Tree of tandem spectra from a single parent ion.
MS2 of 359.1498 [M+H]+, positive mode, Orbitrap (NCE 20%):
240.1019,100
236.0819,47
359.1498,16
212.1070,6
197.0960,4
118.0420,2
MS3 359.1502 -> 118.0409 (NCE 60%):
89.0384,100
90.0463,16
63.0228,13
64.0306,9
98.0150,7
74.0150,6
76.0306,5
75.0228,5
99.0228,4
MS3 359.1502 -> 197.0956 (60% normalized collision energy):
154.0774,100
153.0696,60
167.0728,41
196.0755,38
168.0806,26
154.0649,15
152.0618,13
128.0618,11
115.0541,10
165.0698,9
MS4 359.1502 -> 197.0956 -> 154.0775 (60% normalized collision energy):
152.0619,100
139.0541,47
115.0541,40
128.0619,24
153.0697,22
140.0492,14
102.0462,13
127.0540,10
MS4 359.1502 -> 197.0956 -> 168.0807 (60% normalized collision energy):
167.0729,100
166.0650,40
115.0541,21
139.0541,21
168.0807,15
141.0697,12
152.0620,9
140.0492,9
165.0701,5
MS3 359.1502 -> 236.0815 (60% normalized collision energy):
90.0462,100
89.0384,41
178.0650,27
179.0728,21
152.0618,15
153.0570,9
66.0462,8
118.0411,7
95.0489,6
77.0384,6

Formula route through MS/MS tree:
C21H19N4O2+ -(C15H15NO2)-> C6H4N3+
C21H19N4O2+ -(C7H9NO)-> C14H10N3O+
Q: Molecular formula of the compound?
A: C21H18N4O2
Q: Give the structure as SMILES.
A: COc1ccccc1NC(=O)c1ccc(Cn2nnc3ccccc32)cc1
Q: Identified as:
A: 4-(1H-1,2,3-benzotriazol-1-ylmethyl)-N-(2-methoxyphenyl)benzamide
